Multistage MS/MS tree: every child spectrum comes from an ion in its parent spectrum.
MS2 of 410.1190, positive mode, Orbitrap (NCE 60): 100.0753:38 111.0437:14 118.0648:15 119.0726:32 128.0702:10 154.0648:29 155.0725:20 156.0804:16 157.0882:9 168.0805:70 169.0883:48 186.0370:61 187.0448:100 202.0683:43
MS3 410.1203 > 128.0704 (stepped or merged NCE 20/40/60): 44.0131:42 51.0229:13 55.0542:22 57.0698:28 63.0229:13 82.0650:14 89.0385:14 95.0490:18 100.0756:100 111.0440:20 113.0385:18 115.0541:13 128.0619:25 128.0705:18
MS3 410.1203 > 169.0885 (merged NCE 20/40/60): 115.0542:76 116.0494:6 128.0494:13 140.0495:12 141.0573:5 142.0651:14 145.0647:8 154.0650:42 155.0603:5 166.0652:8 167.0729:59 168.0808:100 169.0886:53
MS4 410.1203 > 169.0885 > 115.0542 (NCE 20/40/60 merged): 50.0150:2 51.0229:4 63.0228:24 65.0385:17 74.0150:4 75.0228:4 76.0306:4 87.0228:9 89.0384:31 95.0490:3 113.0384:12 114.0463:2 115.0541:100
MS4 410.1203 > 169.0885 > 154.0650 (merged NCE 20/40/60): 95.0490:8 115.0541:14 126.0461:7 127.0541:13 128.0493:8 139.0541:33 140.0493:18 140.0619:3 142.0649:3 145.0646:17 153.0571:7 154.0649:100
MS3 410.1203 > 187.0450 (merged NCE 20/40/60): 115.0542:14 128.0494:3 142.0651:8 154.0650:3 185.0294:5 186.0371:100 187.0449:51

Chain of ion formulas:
C18H24N3O4S2+ -(C12H14N2O2S2)-> C6H10NO2+
ADDUCT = [M+H]+
FORMULA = C18H23N3O4S2
SMILES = c1(C(C)NC(=O)CCCCC(N)=O)ccccc1NS(=O)(=O)c1cccs1
